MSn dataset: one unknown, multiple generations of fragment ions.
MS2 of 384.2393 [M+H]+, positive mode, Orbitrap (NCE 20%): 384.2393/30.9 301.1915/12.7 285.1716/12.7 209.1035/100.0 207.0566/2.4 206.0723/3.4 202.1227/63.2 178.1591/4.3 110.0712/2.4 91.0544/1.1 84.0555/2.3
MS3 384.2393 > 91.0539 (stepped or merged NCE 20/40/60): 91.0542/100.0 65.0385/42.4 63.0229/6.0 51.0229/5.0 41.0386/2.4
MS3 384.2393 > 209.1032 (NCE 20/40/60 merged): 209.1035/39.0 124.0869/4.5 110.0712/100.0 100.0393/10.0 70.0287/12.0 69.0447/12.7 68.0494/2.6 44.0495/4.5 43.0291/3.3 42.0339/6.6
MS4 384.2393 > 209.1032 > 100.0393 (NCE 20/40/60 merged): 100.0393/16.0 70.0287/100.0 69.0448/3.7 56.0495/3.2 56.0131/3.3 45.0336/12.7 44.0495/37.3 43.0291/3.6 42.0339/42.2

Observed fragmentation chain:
C21H30N5O2+ -(C14H23N5O2)-> C7H7+
C21H30N5O2+ -(C12H17N)-> C9H13N4O2+ -(C5H7N3)-> C4H6NO2+
formula: C21H29N5O2
smiles: COC1CC(c2nncn2C)N(C(=O)N2CCC(Cc3ccccc3)CC2)C1
